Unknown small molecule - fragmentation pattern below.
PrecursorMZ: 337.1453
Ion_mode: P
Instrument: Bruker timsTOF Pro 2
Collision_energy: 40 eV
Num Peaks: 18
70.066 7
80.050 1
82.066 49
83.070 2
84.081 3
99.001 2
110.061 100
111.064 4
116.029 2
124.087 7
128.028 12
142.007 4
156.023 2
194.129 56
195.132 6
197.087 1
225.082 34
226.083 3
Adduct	[M+H]+
Formula	C14H20N6O2S
Smiles	C(=O)(CN1CCCC1c1noc(C(C)C)n1)Nc1nnc(C)s1
